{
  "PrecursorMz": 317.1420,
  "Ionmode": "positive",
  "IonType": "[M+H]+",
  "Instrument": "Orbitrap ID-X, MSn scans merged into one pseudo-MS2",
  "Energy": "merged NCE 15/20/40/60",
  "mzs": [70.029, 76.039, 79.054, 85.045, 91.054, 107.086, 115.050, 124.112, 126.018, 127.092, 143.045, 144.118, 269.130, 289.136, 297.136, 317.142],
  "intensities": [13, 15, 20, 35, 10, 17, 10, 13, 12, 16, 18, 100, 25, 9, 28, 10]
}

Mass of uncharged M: 316.1347. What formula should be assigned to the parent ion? C13H19F2N4O3+. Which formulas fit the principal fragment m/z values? 297.136 C13H18FN4O3+; 144.118 C8H15FN+; 85.045 C5H6F+. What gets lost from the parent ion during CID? FH (hydrogen fluoride) to 297.136. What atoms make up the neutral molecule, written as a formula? C13H18F2N4O3. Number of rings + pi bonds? 6. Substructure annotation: carboxylic acid, amide. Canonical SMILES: FC1(F)CCC(C(C)NC(=O)c2cn(CC(=O)O)nn2)CC1.
